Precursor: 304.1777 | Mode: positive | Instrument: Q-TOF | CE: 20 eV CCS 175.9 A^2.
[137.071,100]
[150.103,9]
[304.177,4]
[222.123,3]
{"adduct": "[M+H]+", "formula": "C15H21N5O2", "smiles": "c1nn(C)cc1C1OCCC1NC(=O)c1cn(C)nc1CC"}
